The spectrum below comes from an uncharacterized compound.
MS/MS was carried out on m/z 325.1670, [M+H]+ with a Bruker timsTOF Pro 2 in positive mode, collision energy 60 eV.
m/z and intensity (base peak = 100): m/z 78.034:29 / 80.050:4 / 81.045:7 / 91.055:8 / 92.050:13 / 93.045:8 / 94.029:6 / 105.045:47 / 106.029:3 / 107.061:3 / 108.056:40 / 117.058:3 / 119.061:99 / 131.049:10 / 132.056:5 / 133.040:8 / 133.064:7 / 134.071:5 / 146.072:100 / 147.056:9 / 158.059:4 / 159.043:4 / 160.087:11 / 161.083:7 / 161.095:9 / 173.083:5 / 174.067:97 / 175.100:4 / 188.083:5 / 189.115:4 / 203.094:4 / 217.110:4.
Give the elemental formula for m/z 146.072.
C8H8N3+
From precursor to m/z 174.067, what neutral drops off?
C9H13NO
What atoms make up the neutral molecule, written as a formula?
C18H20N4O2
RDB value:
11
What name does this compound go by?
2,7-dimethyl-N-[2-(3-methylphenoxy)ethyl]pyrazolo[1,5-a]pyrimidine-6-carboxamide
Structure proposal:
Cc1cccc(OCCNC(=O)c2cnc3cc(C)nn3c2C)c1
